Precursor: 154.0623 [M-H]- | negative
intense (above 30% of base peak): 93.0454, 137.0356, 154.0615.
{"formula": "C6H9N3O2", "precursor_ion": "C6H8N3O2-", "rdbe": "4", "class": "Amino acids, peptides, and analogues", "smiles": "O=C(O)C(N)Cc1cnc[nH]1", "name": "L-histidine", "reported_from": "Caenorhabditis elegans, Phaseolus vulgaris and others", "instrument": "Orbitrap ID-X", "collision_energy": "NCE 20/30/60 merged"}
